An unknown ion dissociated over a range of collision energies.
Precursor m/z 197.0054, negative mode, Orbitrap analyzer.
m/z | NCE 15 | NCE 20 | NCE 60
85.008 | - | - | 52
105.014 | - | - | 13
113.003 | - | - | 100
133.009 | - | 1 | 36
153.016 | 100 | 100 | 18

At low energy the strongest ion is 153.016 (C8H3F2O-), but at high energy 113.003 (C8HO-) outgrows it.
{"adduct": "[M-H]-", "fragments": "153.016 C8H3F2O-, 133.009 C8H2FO-, 113.003 C8HO-, 105.014 C7H2F-", "formula": "C9H4F2O3", "smiles": "O=C(O)c1coc2cc(F)cc(F)c12"}
